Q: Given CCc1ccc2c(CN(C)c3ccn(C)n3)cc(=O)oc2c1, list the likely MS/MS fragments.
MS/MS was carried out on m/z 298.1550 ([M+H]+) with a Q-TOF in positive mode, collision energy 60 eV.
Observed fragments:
81.0454,28.3 = C4H5N2+ | 82.0531,14.7 = C4H6N2+ | 83.0610,29.7 = C4H7N2+ | 91.0550,22.8 = C7H7+ | 95.0610,10.4 = C5H7N2+ | 96.0562,11.9 = C4H6N3+ | 103.0546,13.1 = C8H7+ | 110.0717,100.0 = C5H8N3+ | 115.0548,16.8 = C9H7+ | 116.0622,12.3 = C9H8+ | 131.0499,6.6 = C9H7O+ | 144.0573,20.6 | 145.0646,15.2 = C10H9O+ | 159.0799,18.0 = C11H11O+ | 225.0901,8.3 | 240.1135,16.9 = C14H14N3O+
